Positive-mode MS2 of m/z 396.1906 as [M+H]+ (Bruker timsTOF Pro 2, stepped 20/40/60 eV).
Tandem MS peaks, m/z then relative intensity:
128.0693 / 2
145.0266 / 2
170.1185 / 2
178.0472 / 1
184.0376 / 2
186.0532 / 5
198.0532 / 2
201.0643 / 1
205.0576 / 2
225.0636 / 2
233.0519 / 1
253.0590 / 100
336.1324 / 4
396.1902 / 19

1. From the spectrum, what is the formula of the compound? C20H24F3N3O2
2. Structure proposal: CCCOC1CCCN(C(=O)c2cnn(-c3cccc(C(F)(F)F)c3)c2C)C1
3. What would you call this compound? 1-{5-methyl-1-[3-(trifluoromethyl)phenyl]-1H-pyrazole-4-carbonyl}-3-propoxypiperidine
